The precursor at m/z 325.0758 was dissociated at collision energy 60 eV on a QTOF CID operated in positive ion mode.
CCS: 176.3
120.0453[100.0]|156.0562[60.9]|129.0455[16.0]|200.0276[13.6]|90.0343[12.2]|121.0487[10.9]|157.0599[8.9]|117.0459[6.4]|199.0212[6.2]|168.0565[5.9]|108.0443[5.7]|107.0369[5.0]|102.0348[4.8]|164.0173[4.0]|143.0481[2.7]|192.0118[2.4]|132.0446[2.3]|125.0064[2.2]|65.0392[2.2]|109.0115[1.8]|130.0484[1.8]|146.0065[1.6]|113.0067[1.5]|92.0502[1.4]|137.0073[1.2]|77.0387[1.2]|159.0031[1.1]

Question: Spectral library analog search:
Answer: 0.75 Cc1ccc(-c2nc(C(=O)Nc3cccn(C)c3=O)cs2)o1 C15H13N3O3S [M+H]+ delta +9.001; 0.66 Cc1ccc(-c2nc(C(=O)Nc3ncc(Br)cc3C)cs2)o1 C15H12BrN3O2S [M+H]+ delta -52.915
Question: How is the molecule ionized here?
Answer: [M+H]+
Question: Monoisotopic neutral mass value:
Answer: 324.0681
Question: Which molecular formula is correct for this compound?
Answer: C16H12N4O2S
Question: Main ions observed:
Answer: 164.0173 C8H6NOS+, 117.0459 C7H5N2+, 102.0348 C7H4N+
Question: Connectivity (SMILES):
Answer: Cc1ccc(-c2nc(C(=O)Nc3cccc4cn[nH]c34)cs2)o1
Question: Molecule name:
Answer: N-(1H-indazol-7-yl)-2-(5-methylfuran-2-yl)-1,3-thiazole-4-carboxamide
